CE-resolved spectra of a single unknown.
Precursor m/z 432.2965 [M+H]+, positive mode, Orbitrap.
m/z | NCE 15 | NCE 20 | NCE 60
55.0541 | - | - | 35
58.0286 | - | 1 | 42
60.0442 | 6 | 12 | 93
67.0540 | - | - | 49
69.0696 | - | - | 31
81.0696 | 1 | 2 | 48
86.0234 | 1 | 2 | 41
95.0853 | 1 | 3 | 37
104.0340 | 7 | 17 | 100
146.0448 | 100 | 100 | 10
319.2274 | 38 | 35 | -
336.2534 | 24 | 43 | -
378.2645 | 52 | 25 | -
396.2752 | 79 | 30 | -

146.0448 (C5H8NO4+) rules the low-energy spectrum, and 104.0340 (C3H6NO3+) rules the high-energy one.
1. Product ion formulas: 396.2752 C22H38NO5+, 378.2645 C22H36NO4+, 336.2534 C20H34NO3+, 319.2274 C20H31O3+, 146.0448 C5H8NO4+, 104.0340 C3H6NO3+, 95.0853 C7H11+, 86.0234 C3H4NO2+
2. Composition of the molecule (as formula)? C22H41NO7
3. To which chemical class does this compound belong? Fatty acids and conjugates
4. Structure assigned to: Fumifungin
5. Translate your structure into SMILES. CCCCCCC(O)CCCCCCC=CC(O)C(OC(C)=O)C(O)C(N)C(=O)O
6. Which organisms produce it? Aspergillus fumigatus
